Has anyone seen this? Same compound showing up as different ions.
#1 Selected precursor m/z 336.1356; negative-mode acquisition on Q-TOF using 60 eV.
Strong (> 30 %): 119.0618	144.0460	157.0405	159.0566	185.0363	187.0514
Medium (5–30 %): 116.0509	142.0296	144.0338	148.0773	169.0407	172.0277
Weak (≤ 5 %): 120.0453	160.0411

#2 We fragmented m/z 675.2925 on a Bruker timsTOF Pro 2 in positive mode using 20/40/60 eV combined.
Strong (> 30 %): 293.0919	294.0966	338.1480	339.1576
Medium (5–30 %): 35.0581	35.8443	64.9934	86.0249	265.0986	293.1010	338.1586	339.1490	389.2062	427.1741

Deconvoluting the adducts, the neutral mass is 337.1429 from 336.1356 as [M-H]-, 337.1426 from 675.2925 as [2M+H]+.
Formula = C19H19N3O3
Fragments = from the [2M+H]+ precursor, 338.1480 C19H20N3O3+; 293.0919 C17H13N2O3+; 265.0986 C16H13N2O2+
Name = N1,N1-dimethyl-N3-(2-oxo-1,2,3,4-tetrahydroquinolin-7-yl)benzene-1,3-dicarboxamide
Smiles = CN(C)C(=O)c1cccc(C(=O)Nc2ccc3c(c2)NC(=O)CC3)c1
